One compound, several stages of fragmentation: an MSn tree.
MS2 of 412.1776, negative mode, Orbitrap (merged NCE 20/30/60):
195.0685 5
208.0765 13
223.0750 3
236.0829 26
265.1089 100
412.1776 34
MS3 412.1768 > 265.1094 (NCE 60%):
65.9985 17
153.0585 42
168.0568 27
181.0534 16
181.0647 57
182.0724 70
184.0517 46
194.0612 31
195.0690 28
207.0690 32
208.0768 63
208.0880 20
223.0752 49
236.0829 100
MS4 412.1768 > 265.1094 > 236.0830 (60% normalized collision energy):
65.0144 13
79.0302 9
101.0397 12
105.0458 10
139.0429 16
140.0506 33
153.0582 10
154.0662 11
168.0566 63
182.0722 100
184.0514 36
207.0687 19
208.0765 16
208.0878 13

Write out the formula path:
C24H22N5O2- -(C9H9NO)-> C15H13N4O- -(CH3N)-> C14H10N3O-
ADDUCT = [M-H]-
FORMULA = C24H23N5O2
SMILES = CCc1cccc(NC(=O)N2CCc3nc4cc(-c5ccccc5)[nH]n4c(=O)c3C2)c1
NAME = N-(3-ethylphenyl)-9-oxo-2-phenyl-1,5,6,9-tetrahydropyrazolo[1,5-a]pyrido[4,3-d]pyrimidine-7(8H)-carboxamide
